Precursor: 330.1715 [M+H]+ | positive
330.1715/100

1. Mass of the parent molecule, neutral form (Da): 329.1640
2. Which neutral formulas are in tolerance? C20H19N5 (+0.5 ppm), C9H24FN7O3S (-1.0 ppm), C12H29ClN3O3P (+2.2 ppm), C11H28ClN5O2S (-3.0 ppm); 18 CHNOPSFCl formulas within 5 ppm
3. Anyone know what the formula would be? C20H19N5
4. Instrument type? Orbitrap ID-X
5. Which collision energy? 20% (normalized)
